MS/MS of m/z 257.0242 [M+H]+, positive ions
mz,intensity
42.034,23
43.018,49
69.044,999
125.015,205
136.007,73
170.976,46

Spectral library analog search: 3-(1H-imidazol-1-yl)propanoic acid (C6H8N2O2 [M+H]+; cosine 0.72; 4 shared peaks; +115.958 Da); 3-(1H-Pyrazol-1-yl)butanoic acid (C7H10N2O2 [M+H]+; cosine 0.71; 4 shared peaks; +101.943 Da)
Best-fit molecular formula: C11H10Cl2N2O
The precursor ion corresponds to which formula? C11H11Cl2N2O+
Are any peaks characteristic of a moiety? 125.015 = chlorobenzyl
How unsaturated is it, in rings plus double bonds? 7
Groups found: alcohol, benzene ring, imidazole, aryl chloride
Proposed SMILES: OC(Cn1ccnc1)c1ccc(Cl)cc1Cl
Which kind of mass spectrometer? Orbitrap ID-X
Collision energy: NCE 60%
